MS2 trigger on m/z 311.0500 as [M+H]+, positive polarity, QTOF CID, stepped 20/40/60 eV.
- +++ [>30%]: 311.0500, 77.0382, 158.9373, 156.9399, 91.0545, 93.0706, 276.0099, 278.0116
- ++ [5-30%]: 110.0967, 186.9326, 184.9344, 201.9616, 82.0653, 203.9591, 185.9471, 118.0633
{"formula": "C12H15BrN4O", "smiles": "NC1CC(NC(=O)c2ncc(Br)cn2)C12CCC2"}
